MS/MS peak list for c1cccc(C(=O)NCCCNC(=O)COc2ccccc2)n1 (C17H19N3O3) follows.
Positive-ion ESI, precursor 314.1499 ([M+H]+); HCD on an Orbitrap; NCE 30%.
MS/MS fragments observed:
large, 30-100%: [192.1021 [C11H14NO2+] 163.0867 [C9H11N2O+]]
medium, 5-30%: [135.0553 [C7H7N2O+] 99.0678 [C5H9NO+] 162.1028 [C9H12N3+] 314.1505 [C17H20N3O3+]]
small, 0-5%: [107.0491 [C7H7O+] 149.0710 [C8H9N2O+] 296.1400 [C17H18N3O2+] 164.0707 [C9H10NO2+] 191.1181 [C11H15N2O+] 124.0393 [C6H6NO2+]]
